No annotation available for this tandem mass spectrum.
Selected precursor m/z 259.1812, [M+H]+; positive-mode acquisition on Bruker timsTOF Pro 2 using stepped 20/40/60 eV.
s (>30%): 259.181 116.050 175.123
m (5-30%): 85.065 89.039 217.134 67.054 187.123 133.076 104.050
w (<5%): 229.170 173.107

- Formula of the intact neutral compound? C16H22N2O
- Enter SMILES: CC(C)N(Cc1ccc(C#N)cc1)C1CCOCC1
